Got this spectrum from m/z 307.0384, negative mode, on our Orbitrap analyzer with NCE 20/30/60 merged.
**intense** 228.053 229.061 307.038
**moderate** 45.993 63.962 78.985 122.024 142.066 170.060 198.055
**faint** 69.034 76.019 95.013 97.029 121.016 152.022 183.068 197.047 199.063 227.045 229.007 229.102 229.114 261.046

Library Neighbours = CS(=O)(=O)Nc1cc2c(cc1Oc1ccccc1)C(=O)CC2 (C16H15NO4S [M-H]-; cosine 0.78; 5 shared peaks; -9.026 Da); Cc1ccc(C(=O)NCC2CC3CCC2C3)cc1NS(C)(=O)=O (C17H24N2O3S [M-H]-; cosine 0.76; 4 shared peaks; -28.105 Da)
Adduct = [M-H]-
Candidate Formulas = C15H9N4O2P (-2.1 ppm), C13H12N2O5S (-3.3 ppm), C13H18ClFOS2 (-4.8 ppm); 41 CHNOPSFCl formulas within 5 ppm
Formula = C13H12N2O5S
Fragments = 229.061 C12H9N2O3-, 228.053 C12H8N2O3-, 122.024 C6H4NO2-, 78.985 CH3O2S-, 63.962 O2S-
Smiles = CS(=O)(=O)Nc1ccc([N+](=O)[O-])cc1Oc1ccccc1
Name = nimesulide
